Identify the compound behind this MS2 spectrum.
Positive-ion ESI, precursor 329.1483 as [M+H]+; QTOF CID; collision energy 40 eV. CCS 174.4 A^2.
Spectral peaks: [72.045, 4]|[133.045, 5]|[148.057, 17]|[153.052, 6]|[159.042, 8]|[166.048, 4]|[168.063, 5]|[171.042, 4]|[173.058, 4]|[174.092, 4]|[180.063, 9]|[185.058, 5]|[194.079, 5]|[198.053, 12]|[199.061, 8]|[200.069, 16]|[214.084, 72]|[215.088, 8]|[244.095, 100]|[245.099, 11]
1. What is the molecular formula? C16H19F3N2O2
2. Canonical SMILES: c1ccc(C2CN(CC(=O)NCC=C)CCO2)c(C(F)(F)F)c1
